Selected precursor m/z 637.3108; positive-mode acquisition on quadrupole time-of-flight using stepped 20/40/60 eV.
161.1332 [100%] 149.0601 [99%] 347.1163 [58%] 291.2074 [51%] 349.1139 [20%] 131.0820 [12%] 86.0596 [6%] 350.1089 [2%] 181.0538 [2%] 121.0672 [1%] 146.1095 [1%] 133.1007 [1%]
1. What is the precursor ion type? [2M+H]+
2. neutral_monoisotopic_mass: 318.1514
3. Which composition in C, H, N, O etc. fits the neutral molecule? C16H22N4OS
4. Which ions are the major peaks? 86.0596 C4H8NO+
5. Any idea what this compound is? 3-(4-methyl-1H-pyrazol-1-yl)-N-[1-(4,5,6,7-tetrahydro-1,3-benzothiazol-2-yl)ethyl]propanamide
6. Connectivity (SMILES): Cc1cnn(CCC(=O)NC(C)c2nc3c(s2)CCCC3)c1
